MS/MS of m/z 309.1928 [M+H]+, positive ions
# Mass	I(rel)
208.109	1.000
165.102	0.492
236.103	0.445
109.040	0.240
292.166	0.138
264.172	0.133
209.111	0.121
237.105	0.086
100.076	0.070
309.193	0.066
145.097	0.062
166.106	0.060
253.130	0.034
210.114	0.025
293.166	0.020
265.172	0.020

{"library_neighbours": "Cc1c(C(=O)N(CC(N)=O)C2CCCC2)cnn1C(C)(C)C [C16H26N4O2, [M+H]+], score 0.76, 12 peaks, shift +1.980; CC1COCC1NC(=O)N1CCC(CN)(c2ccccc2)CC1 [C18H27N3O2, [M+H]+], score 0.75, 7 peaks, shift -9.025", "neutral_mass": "308.1848", "candidate_formulas": "C15H24N4O3 (+2.2 ppm), C13H29N2O4P (-3.1 ppm), C15H24F4N2 (-6.6 ppm), C15H27ClF2N2 (+7.9 ppm); 14 CHNOPSFCl formulas within 10 ppm", "formula": "C15H24N4O3", "fragments": "292.166 C15H22N3O3+, 264.172 C14H22N3O2+, 236.103 C11H14N3O3+, 208.109 C10H14N3O2+, 165.102 C9H13N2O+, 145.097 C6H13N2O2+, 109.040 C5H5N2O+, 100.076 C5H10NO+", "smiles": "COC1CC(C(N)=O)N(C(=O)c2cn(C(C)(C)C)nc2C)C1", "instrument": "Bruker timsTOF Pro 2", "collision_energy": "20 eV", "ccs": "175.2"}
